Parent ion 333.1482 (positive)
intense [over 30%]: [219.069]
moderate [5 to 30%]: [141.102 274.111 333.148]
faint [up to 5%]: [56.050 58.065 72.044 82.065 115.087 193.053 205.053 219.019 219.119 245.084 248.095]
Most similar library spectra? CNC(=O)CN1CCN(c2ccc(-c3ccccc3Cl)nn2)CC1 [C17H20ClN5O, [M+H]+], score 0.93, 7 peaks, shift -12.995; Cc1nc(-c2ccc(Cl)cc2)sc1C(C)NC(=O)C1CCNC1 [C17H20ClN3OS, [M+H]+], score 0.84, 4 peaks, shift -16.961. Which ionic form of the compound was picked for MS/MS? [M+H]+. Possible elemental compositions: C13H22FN4O3P (-1.3 ppm), C17H21ClN4O (+1.6 ppm), C12H26FO7P (+2.7 ppm), C17H20F4O2 (+3.0 ppm), C15H20N6OS (-3.0 ppm); 27 CHNOPSFCl formulas within 5 ppm. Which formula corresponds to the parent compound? C17H21ClN4O. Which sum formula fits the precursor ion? C17H22ClN4O+. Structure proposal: CNC(=O)CN1CCN(c2ccc3ccc(Cl)c(C)c3n2)CC1. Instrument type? Orbitrap ID-X. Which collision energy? NCE 30.
